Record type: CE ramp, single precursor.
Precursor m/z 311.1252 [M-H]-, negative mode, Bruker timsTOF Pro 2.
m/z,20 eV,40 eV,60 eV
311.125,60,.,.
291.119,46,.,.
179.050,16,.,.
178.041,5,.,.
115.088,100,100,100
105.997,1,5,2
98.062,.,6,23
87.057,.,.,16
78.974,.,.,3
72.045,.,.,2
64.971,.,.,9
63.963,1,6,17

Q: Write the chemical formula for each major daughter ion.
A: 291.119 C12H20FN2O3S-, 179.050 C5H11N2O3S-, 115.088 C5H11N2O-, 98.062 C5H8NO-, 87.057 C3H7N2O-, 63.963 O2S-
Q: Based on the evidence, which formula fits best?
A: C12H22F2N2O3S
Q: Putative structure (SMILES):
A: CCNC(=O)C(C)NS(=O)(=O)CC1CCCCC1(F)F
